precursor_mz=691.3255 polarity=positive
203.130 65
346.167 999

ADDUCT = [2M+H]+
FORMULA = C20H19N5O
PRECURSOR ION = C40H39N10O2+
SMILES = C1CCN(c2ncccc2C#N)CCN1C(=O)c1c[nH]c2ccccc12
INSTRUMENT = Bruker timsTOF Pro 2
COLLISION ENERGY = 20 eV
CCS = 247.6
